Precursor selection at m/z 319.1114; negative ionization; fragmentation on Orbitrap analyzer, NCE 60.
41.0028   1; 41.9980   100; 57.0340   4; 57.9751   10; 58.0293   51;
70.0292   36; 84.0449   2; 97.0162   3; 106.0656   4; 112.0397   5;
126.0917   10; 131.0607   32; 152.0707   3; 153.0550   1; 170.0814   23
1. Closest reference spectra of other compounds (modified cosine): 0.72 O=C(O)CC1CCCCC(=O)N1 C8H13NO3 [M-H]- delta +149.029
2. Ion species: [M-H]-
3. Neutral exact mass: 320.1195
4. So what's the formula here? C16H20N2O3S
5. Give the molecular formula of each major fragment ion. 70.0292 C3H4NO-; 58.0293 C2H4NO-; 41.9980 CNO-
6. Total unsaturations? 8
7. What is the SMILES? Cc1cccc(NC(=S)NC(=O)CC2CC(C)(C)OC2=O)c1
